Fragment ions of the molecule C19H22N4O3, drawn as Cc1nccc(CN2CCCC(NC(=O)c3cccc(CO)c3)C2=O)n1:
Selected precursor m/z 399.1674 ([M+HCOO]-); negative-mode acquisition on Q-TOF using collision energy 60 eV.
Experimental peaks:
dominant [>30%] at m/z 107.0620 [C6H7N2-].
intermediate [5-30%] at m/z 107.0509 [C7H7O-], 120.0449 [C7H6NO-], 150.0560 [C8H8NO2-], 232.0985 [C13H14NO3-].
minor [<5%] at m/z 116.0505 [C8H6N-], 122.0721 [C6H8N3-], 137.0346 [C6H5N2O2-], 146.0598 [C9H8NO-], 148.0881 [C8H10N3-], 202.0858 [C12H12NO2-].
CCS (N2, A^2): 197.0
